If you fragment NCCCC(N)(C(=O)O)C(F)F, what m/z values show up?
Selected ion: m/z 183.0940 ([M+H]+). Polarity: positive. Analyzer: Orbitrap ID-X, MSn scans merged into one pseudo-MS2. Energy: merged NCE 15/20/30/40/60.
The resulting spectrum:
#peak_mz, Height
42.034, 2
51.004, 5
53.039, 10
54.034, 3
68.049, 5
69.057, 7
70.065, 6
73.045, 10
78.015, 2
80.049, 15
100.056, 8
120.062, 100
165.083, 2
166.067, 42
183.094, 3
